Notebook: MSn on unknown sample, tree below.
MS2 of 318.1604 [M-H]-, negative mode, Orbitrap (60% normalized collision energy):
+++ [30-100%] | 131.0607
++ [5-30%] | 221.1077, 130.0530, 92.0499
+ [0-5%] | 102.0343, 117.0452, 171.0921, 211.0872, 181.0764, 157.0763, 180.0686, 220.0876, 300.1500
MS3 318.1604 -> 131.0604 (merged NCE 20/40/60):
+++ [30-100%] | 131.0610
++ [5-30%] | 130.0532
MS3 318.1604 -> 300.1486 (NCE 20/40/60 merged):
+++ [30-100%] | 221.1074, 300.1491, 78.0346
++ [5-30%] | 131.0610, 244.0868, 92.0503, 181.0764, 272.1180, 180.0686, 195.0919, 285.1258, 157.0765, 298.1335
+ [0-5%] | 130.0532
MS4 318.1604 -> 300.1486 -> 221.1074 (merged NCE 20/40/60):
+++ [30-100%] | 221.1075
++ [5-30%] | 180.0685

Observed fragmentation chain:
C20H20N3O- -(C12H13NO)-> C8H7N2-
C20H20N3O- -(H2O)-> C20H18N3- -(C5H5N)-> C15H13N2-
FORMULA	C20H21N3O
SMILES	CC1(C)CC(=O)C2=C(C1)Nc1ccccc1NC2c1ccccn1
